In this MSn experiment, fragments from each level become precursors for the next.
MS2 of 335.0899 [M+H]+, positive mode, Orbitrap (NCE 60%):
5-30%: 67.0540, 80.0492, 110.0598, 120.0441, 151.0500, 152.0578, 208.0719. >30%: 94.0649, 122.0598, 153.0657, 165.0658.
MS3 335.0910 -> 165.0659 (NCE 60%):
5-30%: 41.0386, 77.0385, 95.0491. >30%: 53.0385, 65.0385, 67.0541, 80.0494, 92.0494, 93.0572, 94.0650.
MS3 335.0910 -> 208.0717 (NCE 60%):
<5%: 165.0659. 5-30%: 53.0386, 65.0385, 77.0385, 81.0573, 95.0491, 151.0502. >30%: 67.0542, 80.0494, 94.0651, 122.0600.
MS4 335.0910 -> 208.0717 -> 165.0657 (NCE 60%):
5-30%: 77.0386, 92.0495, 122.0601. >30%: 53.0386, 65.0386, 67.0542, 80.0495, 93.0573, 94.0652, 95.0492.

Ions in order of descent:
C15H16ClN4O3+ -(C7H7ClN2O)-> C8H9N2O2+
C15H16ClN4O3+ -(C6H6ClN)-> C9H10N3O3+ -(CHNO)-> C8H9N2O2+
Formula: C15H15ClN4O3
Smiles: c1c(C2CCN(C(=O)Nc3ccccc3Cl)C2)[nH]c(=O)[nH]c1=O
